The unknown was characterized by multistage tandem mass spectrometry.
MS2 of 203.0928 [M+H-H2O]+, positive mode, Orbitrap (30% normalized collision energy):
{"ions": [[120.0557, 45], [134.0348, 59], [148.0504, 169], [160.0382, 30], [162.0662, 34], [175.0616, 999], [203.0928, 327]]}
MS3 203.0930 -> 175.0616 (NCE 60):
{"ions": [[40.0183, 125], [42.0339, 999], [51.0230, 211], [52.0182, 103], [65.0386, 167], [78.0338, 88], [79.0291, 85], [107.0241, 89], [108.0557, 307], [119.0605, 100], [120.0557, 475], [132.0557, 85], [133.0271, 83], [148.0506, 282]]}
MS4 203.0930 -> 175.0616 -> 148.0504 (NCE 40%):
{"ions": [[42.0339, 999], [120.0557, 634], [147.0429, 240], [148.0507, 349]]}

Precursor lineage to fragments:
C10H11N4O+ -(C2H4)-> C8H7N4O+ -(CHN)-> C7H6N3O+
Formula: C10H12N4O2
Smiles: n1cc(-c2nn(CC)cc2C(=O)O)cn1C
